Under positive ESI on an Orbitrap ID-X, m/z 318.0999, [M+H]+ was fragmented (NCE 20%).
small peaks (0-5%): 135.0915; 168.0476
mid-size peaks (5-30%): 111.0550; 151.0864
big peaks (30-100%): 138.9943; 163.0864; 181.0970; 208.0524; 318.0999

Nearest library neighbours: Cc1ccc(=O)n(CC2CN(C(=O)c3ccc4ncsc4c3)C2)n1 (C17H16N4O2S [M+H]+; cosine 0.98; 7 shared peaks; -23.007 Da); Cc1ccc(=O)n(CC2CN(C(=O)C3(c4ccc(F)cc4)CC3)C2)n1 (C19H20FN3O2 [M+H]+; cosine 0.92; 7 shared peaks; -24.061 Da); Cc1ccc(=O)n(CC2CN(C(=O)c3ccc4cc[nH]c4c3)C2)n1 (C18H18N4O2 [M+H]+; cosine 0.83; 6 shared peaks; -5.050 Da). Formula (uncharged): C16H16ClN3O2. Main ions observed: 208.0524 C11H11ClNO+, 163.0864 C9H11N2O+, 138.9943 C7H4ClO+. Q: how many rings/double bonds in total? 10. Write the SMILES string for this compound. Cc1ccc(=O)n(CC2CN(C(=O)c3ccccc3Cl)C2)n1.
